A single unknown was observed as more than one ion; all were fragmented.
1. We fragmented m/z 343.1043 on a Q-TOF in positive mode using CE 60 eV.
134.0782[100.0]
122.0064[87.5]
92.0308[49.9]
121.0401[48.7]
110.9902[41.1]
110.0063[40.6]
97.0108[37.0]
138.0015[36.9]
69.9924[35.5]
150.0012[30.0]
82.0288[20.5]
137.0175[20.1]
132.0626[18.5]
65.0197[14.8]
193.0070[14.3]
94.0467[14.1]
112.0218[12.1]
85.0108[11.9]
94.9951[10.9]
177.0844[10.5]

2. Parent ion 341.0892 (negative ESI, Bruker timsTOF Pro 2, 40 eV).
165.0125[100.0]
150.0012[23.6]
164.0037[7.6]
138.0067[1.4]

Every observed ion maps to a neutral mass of 342.0970 from 343.1043 as [M+H]+, 342.0965 from 341.0892 as [M-H]-.
Formula: C14H16F2N4O2S
Fragments: from the [M+H]+ precursor, 150.0012 C7H4NOS+; 134.0782 C6H10F2N+; 122.0064 C6H4NS+; 121.0401 C6H5N2O+; 92.0308 C3H4F2N+
Name: 3-[1-(2,2-difluoroethyl)pyrrolidin-3-yl]-1-[5-(thiophen-2-yl)-1,2-oxazol-3-yl]urea
Smiles: O=C(Nc1cc(-c2cccs2)on1)NC1CCN(CC(F)F)C1
